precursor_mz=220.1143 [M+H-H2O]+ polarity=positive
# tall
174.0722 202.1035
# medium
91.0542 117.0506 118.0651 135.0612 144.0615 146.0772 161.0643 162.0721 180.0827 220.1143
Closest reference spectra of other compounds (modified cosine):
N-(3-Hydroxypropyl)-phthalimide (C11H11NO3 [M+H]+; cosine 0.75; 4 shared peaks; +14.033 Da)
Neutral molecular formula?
C11H16BNO4
Best-matching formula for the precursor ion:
C11H15BNO3+
Compound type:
Benzenoids / Phenol ethers
Substructure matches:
alcohol; primary amine; benzene ring
Proposed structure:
NCC1OB(O)c2c(OCCCO)cccc21
What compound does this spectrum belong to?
Epetraborole
Instrument:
Orbitrap ID-X, MSn scans merged into one pseudo-MS2
Energy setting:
stepped or merged NCE 20/30/40/60
